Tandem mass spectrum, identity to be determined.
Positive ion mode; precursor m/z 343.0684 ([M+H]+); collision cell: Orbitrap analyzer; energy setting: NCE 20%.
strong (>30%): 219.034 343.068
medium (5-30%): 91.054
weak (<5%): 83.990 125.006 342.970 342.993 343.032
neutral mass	342.0609
precursor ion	C16H15N4OS2+
fragments	219.034 C9H7N4OS+; 91.054 C7H7+
formula	C16H14N4OS2
smiles	Cc1occc1-c1nn2c(CSCc3ccccc3)nnc2s1
